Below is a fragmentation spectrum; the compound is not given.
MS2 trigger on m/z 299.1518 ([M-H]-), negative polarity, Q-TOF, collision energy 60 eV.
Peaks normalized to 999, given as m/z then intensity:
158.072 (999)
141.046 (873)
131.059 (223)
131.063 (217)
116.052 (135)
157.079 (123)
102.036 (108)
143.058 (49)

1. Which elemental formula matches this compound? C16H20N4O2
2. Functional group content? lactam; alcohol; benzene ring; pyrimidine
3. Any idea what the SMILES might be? Cc1cccc2c(NC3CCCN(CCO)C3=O)ncnc12
